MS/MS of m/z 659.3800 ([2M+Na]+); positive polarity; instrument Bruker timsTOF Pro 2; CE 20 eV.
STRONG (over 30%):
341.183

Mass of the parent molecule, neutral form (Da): 318.1943
Write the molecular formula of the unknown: C18H26N2O3
